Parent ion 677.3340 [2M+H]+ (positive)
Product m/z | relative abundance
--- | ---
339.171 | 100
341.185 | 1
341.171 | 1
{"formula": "C20H22N2O3", "fragments": "339.171 C20H23N2O3+", "instrument": "Bruker timsTOF Pro 2", "collision_energy": "20 eV", "ccs": "251.4"}
